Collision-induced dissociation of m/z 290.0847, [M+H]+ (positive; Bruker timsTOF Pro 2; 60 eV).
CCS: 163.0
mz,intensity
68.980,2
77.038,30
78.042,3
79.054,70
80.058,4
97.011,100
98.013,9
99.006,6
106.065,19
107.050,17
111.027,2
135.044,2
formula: C15H15NO3S
smiles: O=C(CCc1cccs1)NC(C(=O)O)c1ccccc1
